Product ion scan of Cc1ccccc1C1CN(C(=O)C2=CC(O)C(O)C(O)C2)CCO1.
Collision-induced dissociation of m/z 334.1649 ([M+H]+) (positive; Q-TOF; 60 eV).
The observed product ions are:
Less abundant, 5-30%: [77.0388 91.0546 93.0346 111.0444 128.0623 130.0631 141.0715 144.0811 165.0705]
Abundant, above 30% of base peak: [83.0488 105.0703 115.0537]
